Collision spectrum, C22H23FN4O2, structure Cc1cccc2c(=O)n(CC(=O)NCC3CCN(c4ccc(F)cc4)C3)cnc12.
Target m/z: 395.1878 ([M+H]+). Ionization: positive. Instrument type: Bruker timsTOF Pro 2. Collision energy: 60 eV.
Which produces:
>30%: 143.0610 144.0449 [C9H6NO+] 173.0715 [C10H9N2O+]. 5-30%: 116.0498 [C8H6N+]. <5%: 89.0391 [C7H5+] 122.0405 [C7H5FN+] 124.0561 [C7H7FN+] 132.0448 146.0601 161.0698 [C9H9N2O+] 176.0871 [C11H11FN+] 178.1032 [C11H13FN+].
